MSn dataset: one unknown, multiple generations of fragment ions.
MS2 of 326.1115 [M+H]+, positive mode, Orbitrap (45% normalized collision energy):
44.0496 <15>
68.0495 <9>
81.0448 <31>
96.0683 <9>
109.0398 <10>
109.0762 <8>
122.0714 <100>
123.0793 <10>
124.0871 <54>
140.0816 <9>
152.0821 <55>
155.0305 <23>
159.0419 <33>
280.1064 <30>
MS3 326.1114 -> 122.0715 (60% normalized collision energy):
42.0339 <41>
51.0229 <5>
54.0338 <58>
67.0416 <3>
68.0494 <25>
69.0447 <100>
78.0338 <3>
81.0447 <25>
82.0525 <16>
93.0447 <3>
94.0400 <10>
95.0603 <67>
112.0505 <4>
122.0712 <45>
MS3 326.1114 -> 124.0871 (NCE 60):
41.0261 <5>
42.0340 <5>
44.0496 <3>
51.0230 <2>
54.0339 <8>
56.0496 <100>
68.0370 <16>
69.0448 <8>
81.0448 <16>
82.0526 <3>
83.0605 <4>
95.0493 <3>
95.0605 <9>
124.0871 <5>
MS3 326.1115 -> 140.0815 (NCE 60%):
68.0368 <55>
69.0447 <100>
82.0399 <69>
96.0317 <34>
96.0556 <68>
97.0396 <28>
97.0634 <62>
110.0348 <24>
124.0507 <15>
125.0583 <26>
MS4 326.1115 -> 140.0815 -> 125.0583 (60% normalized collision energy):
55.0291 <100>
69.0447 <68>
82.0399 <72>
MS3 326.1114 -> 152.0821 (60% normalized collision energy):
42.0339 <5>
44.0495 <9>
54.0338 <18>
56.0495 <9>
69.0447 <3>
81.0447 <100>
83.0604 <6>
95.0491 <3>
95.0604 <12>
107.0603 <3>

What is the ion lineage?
C15H15F3N3O2+ -(C9H7F3O2)-> C6H8N3+
C15H15F3N3O2+ -(C9H5F3O2)-> C6H10N3+
C15H15F3N3O2+ -(C9H5F3O)-> C6H10N3O+ -(CH3)-> C5H7N3O+
C15H15F3N3O2+ -(C8H5F3O)-> C7H10N3O+
{"formula": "C15H14F3N3O2", "smiles": "O=C(C(O)c1cccc(C(F)(F)F)c1)N1CCn2ccnc2C1"}
